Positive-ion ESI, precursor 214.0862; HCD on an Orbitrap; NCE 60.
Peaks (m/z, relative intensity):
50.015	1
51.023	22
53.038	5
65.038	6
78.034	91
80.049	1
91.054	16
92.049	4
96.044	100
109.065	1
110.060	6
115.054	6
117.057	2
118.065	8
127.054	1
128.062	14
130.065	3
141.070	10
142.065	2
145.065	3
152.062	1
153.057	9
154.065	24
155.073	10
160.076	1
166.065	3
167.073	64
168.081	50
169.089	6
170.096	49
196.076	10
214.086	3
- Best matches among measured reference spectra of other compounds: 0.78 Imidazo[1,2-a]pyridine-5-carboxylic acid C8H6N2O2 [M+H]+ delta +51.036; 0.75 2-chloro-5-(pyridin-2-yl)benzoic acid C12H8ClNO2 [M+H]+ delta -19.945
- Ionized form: [M+H]+
- State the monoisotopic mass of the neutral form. 213.0790
- Formula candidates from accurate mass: C13H11NO2 (-0.3 ppm), C5H15N3O4S (+2.8 ppm), C6H11N7S (-3.5 ppm), C8H12ClN5 (+3.8 ppm); 7 CHNOPSFCl formulas within 5 ppm
- From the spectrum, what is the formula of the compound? C13H11NO2
- What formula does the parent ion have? C13H12NO2+
- Main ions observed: 170.096 C12H12N+, 168.081 C12H10N+, 167.073 C12H9N+, 154.065 C11H8N+, 78.034 C5H4N+
- Identify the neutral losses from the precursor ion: CO2 (carbon dioxide) to 170.096; CH2O2 (formic acid (or H2O + CO)) to 168.081
- Anyone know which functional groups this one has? carboxylic acid; benzene ring; pyridine
- Please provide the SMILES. Cc1c(C(=O)O)cccc1-c1ccccn1
